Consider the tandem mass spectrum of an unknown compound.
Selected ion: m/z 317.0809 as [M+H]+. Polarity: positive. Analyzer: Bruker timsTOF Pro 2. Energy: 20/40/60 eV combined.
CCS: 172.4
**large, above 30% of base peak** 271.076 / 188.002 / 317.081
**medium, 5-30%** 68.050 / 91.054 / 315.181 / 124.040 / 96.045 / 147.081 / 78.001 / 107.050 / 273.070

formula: C12H16N2O6S
smiles: c1(S(=O)(=O)NC)ccc(C(=O)N2CCC(C)(C(=O)O)C2)o1
